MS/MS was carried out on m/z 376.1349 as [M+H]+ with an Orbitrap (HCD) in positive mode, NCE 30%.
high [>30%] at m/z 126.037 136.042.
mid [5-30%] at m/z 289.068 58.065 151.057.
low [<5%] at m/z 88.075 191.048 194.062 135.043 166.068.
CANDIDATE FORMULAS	C16H18FN7OS (-0.4 ppm), C18H21F4NOS (-1.0 ppm), C14H27ClFNO5S (-1.7 ppm), C15H25N3O4S2 (-2.7 ppm), C14H23FN5O2PS (-4.8 ppm); 52 CHNOPSFCl formulas within 5 ppm
FORMULA	C15H25N3O4S2
PRECURSOR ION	C15H26N3O4S2+
SMILES	C1COCCN1C(CNC(=O)C(C)(C)NS(C)(=O)=O)c1cccs1
